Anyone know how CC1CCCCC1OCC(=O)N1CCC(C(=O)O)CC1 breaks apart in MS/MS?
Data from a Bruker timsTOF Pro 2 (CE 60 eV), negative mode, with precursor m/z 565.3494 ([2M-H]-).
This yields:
m/z | Height | Annotation
128.0719 | 23 | C6H10NO2-
141.0785 | 2 | C7H11NO2-
142.0879 | 6 | C7H12NO2-
238.1808 | 8 | C14H24NO2-
282.1709 | 100 | C15H24NO4-
CCS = 248.3
